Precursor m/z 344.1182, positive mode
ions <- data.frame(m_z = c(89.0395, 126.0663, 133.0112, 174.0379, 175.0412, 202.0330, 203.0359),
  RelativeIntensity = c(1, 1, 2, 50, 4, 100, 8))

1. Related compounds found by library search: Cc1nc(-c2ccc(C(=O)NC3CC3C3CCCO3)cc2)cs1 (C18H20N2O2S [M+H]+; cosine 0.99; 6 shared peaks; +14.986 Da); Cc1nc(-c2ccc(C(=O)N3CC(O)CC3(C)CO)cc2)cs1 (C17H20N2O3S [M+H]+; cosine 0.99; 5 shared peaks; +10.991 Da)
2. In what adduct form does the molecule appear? [M+H]+
3. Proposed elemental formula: C16H17N5O2S
4. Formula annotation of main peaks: 202.0330 C11H8NOS+; 174.0379 C10H8NS+
5. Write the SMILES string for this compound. Cc1nc(-c2ccc(C(=O)NCCCn3cn[nH]c3=O)cc2)cs1
6. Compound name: 4-(2-methyl-1,3-thiazol-4-yl)-N-[3-(5-oxo-4,5-dihydro-1H-1,2,4-triazol-4-yl)propyl]benzamide
7. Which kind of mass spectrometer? Bruker timsTOF Pro 2
8. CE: 40 eV
9. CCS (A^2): 187.3
